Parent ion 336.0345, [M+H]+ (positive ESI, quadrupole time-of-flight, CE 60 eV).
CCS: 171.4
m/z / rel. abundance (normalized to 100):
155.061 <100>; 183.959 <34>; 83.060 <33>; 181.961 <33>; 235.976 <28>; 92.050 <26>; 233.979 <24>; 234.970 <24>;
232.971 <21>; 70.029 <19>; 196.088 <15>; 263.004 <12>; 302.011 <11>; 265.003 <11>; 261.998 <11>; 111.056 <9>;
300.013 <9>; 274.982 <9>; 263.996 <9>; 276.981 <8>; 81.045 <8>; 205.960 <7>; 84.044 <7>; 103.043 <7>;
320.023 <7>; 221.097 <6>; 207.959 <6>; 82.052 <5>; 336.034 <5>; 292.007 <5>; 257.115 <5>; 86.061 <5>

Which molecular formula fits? C14H14BrN3O2
Identify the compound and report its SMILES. OC1CN(c2ccnc(-c3ccc(Br)cc3)n2)CC1O
